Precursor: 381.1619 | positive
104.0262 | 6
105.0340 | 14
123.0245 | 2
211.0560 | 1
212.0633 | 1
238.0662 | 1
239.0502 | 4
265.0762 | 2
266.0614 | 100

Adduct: [M+H]+. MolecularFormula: C22H21FN2O3. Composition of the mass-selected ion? C22H22FN2O3+. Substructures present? amide; benzene ring; aryl fluoride. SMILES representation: O=C(NCC1CCCOC1)c1ccccc1-c1ncc(-c2ccc(F)cc2)o1. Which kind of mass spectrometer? Bruker timsTOF Pro 2. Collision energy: 40 eV. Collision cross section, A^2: 194.1.
